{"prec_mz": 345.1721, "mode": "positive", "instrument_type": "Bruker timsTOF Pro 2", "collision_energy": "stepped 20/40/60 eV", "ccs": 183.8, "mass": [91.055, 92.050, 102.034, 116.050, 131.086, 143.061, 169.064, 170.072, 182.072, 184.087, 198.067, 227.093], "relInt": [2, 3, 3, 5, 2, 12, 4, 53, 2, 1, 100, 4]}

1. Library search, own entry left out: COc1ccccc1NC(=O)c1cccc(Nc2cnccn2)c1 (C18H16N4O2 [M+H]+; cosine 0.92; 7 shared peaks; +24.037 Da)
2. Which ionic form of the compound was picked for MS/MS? [M+H]+
3. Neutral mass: 344.1637
4. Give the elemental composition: C21H20N4O
5. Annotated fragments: 227.093 C12H11N4O+, 198.067 C11H8N3O+, 170.072 C10H8N3+, 116.050 C8H6N+
6. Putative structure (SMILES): CC1CN(C(=O)c2cccc(Nc3cnccn3)c2)C1c1ccccc1
